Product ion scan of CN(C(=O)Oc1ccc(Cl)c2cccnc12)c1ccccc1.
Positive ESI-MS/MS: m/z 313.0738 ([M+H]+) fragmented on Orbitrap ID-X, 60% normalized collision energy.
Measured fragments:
pk 65.0384 3
pk 77.0384 8 C6H5+
pk 79.0540 7 C6H7+
pk 93.0333 3
pk 95.0489 12
pk 105.0445 5
pk 106.0649 100 C7H8N+
pk 134.0599 26 C8H8NO+
pk 162.0105 7 C9H5ClN+
pk 180.0211 3 C9H7ClNO+
